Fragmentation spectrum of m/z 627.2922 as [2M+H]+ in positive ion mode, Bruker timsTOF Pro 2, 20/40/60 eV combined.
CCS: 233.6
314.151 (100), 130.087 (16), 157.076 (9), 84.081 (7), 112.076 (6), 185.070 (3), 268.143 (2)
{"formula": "C17H19N3O3", "fragments": "314.151 C17H20N3O3+; 157.076 C10H9N2+; 130.087 C6H12NO2+; 112.076 C6H10NO+; 84.081 C5H10N+", "smiles": "CC1(C(=O)O)CCN(C(=O)Cc2ccc(-n3cccn3)cc2)C1", "name": "3-methyl-1-{2-[4-(1H-pyrazol-1-yl)phenyl]acetyl}pyrrolidine-3-carboxylic acid"}
